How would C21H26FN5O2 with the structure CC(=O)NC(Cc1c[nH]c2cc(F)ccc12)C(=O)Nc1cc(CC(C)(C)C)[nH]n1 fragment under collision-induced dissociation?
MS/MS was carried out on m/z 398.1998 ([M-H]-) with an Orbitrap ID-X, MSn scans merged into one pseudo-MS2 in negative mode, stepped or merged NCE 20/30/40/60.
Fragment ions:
41.9983; 0.053 <CNO-> / 95.0489; 0.095 <C4H5N3-> / 96.0567; 0.053 <C4H6N3-> / 98.0246; 0.200 <C4H4NO2-> / 152.1192; 0.775 <C8H14N3-> / 209.1406; 0.835 <C10H17N4O-> / 251.1509; 1.000 <C12H19N4O2-> / 398.1995; 0.240 <C21H25FN5O2->
